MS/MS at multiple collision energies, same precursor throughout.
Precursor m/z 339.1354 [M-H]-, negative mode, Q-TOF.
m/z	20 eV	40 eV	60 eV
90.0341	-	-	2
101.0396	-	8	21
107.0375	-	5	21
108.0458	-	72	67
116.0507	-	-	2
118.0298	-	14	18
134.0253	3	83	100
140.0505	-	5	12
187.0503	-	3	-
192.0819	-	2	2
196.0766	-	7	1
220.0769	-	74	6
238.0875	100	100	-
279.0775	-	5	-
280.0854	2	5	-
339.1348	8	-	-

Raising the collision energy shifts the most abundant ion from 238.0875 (C15H12NO2-) to 134.0253 (C7H4NO2-).
fragments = 238.0875 C15H12NO2-, 220.0769 C15H10NO-, 140.0505 C10H6N-, 134.0253 C7H4NO2-, 118.0298 C7H4NO-, 108.0458 C6H6NO-, 107.0375 C6H5NO-, 101.0396 C8H5-
formula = C19H20N2O4
smiles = C(c1ccccc1)C(C(=O)Nc1ccccc1O)N1CCCOC1=O
